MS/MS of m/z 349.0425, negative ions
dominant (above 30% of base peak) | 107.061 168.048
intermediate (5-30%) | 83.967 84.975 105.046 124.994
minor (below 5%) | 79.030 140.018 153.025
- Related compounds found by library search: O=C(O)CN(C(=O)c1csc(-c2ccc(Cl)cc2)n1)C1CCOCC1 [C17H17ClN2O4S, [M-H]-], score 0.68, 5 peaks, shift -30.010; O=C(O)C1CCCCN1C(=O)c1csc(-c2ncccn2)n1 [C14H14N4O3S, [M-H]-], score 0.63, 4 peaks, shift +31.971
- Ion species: [M-H]-
- Exact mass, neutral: 350.0492
- Which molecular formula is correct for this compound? C16H15ClN2O3S
- Assigned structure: c1cc(Cl)ccc1-c1nc(C(=O)N2CCCC2(C)C(=O)O)cs1
- Which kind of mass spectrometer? Bruker timsTOF Pro 2
- Collision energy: 60 eV
- Collision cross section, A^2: 184.3
